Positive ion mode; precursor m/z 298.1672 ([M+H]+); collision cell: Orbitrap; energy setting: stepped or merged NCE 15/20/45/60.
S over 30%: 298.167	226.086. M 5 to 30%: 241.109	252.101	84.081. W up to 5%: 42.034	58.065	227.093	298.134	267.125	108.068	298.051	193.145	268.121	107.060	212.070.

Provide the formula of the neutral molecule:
C16H19N5O
SMILES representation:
CN1CCN(c2cc3c(nn2)Oc2ccccc2N3C)CC1
Can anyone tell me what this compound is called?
Pipofezine
